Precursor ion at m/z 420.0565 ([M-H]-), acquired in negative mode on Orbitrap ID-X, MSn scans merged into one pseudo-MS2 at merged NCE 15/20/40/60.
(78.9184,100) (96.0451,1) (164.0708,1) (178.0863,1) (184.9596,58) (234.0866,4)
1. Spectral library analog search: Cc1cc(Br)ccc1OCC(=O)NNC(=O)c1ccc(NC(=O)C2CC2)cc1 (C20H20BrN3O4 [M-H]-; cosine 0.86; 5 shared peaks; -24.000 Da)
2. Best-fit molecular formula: C18H20BrN3O4
3. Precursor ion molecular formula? C18H19BrN3O4-
4. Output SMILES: CC(CC(=O)NCc1ccco1)=NNC(=O)COc1ccc(C)cc1Br
